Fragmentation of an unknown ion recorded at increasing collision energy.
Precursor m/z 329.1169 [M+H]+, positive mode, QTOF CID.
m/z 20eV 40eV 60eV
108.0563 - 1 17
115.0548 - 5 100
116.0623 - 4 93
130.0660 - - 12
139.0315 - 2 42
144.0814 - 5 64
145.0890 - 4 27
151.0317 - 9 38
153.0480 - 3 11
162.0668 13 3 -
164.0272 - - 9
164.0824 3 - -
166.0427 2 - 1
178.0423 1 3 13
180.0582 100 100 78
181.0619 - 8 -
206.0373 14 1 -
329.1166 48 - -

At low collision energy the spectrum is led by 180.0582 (C10H11ClN+); at high energy, 115.0548 (C9H7+) takes over.
- Assigned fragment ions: 180.0582 C10H11ClN+; 178.0423 C10H9ClN+; 162.0668 C8H8N3O+; 153.0480 C9H10Cl+; 151.0317 C9H8Cl+; 145.0890 C10H11N+; 144.0814 C10H10N+; 139.0315 C8H8Cl+
- what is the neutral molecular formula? C17H17ClN4O
- Suggested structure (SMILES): Cn1cc(-c2cc(CN3CCc4c(Cl)cccc4C3)on2)cn1
